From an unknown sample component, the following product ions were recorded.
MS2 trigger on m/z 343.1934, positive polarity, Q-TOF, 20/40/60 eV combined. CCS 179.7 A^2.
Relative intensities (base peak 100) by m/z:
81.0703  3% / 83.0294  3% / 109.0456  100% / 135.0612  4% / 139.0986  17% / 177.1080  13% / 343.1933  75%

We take [M+H]+, so the intact neutral weighs 343.1934 - 1.0073 = 342.1861 Da.
Formula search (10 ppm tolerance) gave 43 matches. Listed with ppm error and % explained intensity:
C19H23FN4O +1.6 ppm, 100%
C16H24F2N4O2 -1.8 ppm, 100%
C12H20F2N10 +6.1 ppm, 100%
Fragment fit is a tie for C19H23FN4O and C12H20F2N10. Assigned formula C19H23FN4O (+1.6 ppm, RDBE 10).
Fragment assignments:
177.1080 C12H14F+, loss of C7H10N4O
135.0612 C9H8F+, loss of C10H16N4O
109.0456 C7H6F+, loss of C12H18N4O; fluorobenzyl
Matched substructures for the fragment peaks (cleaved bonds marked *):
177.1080 *C1(c2ccc(F)cc2)CCCCC1
Structure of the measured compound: N-(4-cyclopropyl-5-methyl-4H-1,2,4-triazol-3-yl)-1-(4-fluorophenyl)cyclohexane-1-carboxamide, C19H23FN4O, Cc1nnc(NC(=O)C2(c3ccc(F)cc3)CCCCC2)n1C1CC1.
